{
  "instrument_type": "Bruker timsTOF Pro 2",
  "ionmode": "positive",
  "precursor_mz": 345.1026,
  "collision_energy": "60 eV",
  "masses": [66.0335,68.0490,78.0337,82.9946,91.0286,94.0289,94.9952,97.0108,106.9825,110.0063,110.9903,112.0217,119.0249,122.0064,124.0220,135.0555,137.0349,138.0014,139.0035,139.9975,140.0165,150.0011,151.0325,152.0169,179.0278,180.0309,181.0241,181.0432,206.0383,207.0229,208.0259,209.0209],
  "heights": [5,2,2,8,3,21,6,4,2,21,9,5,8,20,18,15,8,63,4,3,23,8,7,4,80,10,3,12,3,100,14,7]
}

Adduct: [M+H]+
Formula: C16H16N4O3S
Rdbe: 11
Smiles: CCOc1cccc(NC(=O)c2sc3ncn(C)c(=O)c3c2C)n1
